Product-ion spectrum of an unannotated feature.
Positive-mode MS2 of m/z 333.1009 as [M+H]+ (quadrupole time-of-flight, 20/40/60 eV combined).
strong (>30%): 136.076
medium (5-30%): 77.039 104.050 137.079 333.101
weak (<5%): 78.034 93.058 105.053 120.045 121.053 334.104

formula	C17H17ClN2O3
smiles	COc1cc(CCNC(=O)C2COc3ccc(Cl)cc32)ccn1
